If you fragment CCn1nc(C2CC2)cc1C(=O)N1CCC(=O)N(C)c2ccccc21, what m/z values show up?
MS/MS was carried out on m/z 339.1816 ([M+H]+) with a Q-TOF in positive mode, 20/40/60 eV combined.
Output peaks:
mzs = np.array([77.039, 133.077, 135.056, 159.092, 161.072, 163.088, 239.130, 311.151, 339.184])
intensities = np.array([10, 5, 53, 5, 9, 58, 11, 6, 100])
ann = ["C6H5+", "C8H9N2+", "C7H7N2O+", "C10H11N2+", "C9H9N2O+", "C9H11N2O+", "C14H15N4+", "C17H19N4O2+", "C19H23N4O2+"]
CCS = 180.5
